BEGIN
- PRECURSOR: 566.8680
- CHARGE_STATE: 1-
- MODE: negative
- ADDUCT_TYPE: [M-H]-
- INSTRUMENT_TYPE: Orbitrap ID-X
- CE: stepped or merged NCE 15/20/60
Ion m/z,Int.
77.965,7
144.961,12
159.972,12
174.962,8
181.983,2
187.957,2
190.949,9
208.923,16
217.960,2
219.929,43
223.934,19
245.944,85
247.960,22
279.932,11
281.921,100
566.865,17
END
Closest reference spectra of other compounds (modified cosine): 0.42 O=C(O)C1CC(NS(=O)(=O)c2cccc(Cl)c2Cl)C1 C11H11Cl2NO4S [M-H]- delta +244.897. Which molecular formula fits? C16H16Cl4N2O4S4. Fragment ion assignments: 281.921 C8H6Cl2NO2S2-, 279.932 C8H7ClNO2S3-, 247.960 C8H7ClNO2S2-, 245.944 C8H5ClNO2S2-, 174.962 C6H4ClO2S-, 144.961 C6H3Cl2-, 77.965 NO2S-. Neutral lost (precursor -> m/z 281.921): C8H9Cl2NO2S2. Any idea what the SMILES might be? O=S(=O)(NCCSSCCNS(=O)(=O)c1cc(Cl)ccc1Cl)c1cc(Cl)ccc1Cl. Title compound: KC7f2.
